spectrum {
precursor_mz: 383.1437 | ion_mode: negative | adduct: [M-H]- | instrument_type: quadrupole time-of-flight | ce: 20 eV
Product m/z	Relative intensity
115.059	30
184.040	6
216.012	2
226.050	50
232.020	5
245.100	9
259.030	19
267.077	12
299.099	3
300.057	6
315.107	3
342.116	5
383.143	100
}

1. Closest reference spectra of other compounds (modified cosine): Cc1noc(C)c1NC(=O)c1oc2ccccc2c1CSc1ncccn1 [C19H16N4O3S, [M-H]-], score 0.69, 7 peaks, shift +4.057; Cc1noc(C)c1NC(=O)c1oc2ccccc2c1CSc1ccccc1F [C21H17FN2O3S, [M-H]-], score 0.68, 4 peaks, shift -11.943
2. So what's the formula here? C21H24N2O3S
3. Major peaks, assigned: 267.077 C15H11N2O3-, 226.050 C13H8NO3-, 115.059 C6H11S-
4. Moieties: amide, thioether, benzene ring, furan
5. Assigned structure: Cc1noc(C)c1NC(=O)c1oc2ccccc2c1CSC1CCCCC1
